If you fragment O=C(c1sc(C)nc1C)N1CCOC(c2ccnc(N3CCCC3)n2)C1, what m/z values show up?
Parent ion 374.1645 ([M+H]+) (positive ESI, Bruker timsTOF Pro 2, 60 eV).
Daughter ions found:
70.996:25 81.045:3 108.056:16 112.022:100 122.072:6 138.066:4 140.017:88 150.066:50 178.098:6 183.059:12 190.098:11 192.113:18
Ion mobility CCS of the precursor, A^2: 191.1
